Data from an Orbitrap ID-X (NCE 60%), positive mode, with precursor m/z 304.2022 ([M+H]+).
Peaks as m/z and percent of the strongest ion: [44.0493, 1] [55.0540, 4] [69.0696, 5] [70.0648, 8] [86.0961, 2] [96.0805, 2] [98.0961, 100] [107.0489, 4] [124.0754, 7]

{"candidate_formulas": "C17H25N3O2 (+0.8 ppm), C10H25N9S (-1.4 ppm), C14H26FN3O3 (-3.0 ppm), C15H30NO3P (-4.6 ppm); 5 CHNOPSFCl formulas within 5 ppm", "formula": "C17H25N3O2", "precursor_ion": "C17H26N3O2+", "smiles": "CCCOc1ccc(C=NNC(=O)CN2CCCCC2)cc1"}
